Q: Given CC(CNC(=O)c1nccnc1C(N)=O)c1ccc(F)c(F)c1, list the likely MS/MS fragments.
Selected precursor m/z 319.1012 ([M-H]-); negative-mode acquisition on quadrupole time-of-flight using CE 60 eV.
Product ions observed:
<mzs>79.0311 95.0233 99.0232 104.0250 113.0207 113.0368 119.0287 133.0443 139.0362 141.0548 196.0581</mzs>
<intensities>18 5 24 7 12 14 59 5 100 7 5</intensities>
<ion>"" "" "C8H3-" "C5H2N3-" "C6H3F2-" "" "C8H4F-" "C9H6F-" "C8H5F2-" "" "C10H8F2NO-"</ion>
CCS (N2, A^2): 173.1
